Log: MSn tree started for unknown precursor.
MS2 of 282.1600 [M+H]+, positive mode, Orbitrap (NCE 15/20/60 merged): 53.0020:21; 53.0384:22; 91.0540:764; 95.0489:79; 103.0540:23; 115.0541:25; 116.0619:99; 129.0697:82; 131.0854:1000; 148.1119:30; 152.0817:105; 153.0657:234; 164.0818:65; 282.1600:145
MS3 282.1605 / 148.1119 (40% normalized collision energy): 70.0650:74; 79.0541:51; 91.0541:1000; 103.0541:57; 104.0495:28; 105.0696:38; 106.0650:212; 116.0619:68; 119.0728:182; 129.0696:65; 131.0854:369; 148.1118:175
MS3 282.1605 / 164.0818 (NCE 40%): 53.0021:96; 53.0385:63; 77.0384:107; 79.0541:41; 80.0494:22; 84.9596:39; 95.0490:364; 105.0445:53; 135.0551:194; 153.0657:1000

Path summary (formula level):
C17H20N3O+, minus C7H6N2O gives C10H14N+
C17H20N3O+, minus C9H10 gives C8H10N3O+
FORMULA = C17H19N3O
SMILES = O=C(NC(c1ccccc1)C1CC1)c1cc(C2CC2)[nH]n1
